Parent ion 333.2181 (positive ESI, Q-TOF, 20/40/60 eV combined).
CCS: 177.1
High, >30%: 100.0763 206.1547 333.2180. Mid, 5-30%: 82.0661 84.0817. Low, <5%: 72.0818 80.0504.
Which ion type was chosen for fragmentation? [M+H]+
Top-ranked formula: C19H28N2O3
In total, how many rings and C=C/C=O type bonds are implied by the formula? 7
Moieties: amide, secondary amine, benzene ring, piperidine, morpholine
Suggested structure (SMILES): c1(OC2CCN(C(=O)C3NCCOC3C)CC2)cc(C)ccc1C
What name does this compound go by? (2R,3S)-3-[4-(2,5-dimethylphenoxy)piperidine-1-carbonyl]-2-methylmorpholine
